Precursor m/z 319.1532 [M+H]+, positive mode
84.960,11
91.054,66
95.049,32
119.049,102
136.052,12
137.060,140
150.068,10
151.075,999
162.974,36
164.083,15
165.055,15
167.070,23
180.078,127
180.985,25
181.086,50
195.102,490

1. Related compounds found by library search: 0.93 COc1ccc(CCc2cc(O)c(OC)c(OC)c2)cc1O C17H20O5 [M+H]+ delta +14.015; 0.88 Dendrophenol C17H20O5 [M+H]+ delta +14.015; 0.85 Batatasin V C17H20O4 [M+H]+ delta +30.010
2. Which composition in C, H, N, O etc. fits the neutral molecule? C18H22O5
3. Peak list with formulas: 195.102 C11H15O3+, 181.086 C10H13O3+, 180.078 C10H12O3+, 151.075 C9H11O2+, 137.060 C8H9O2+, 119.049 C8H7O+, 95.049 C6H7O+, 91.054 C7H7+
4. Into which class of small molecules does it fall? Phenylpropanoids and polyketides / Stilbenes
5. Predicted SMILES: C(Cc1ccc(OC)c(O)c1)c1cc(OC)c(OC)c(OC)c1
6. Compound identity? Erianin
7. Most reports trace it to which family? Orchidaceae
8. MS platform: Orbitrap ID-X
9. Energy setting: 30% (normalized)
